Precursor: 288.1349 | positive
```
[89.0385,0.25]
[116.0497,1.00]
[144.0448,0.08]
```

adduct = [M+H]+
neutral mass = 287.1270
formula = C15H17N3O3
smiles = NC(=O)C1(O)CCN(C(=O)c2cccc3cc[nH]c23)CC1
instrument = Bruker timsTOF Pro 2
collision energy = 60 eV
ccs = 162.4
